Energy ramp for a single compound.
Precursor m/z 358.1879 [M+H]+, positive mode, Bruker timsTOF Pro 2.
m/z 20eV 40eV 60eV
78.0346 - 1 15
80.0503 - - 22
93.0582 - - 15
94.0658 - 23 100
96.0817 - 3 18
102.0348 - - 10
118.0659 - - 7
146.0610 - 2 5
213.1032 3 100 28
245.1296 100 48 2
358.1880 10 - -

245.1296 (C14H17N2O2+) rules the low-energy spectrum, and 94.0658 (C6H8N+) rules the high-energy one.
Major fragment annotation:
245.1296 C14H17N2O2+; 213.1032 C13H13N2O+; 96.0817 C6H10N+; 94.0658 C6H8N+; 93.0582 C6H7N+; 80.0503 C5H6N+; 78.0346 C5H4N+
So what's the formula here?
C18H23N5O3
Which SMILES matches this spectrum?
CCn1c(C2CC(OC)CN2CCOc2ccc(C#N)cc2)n[nH]c1=O
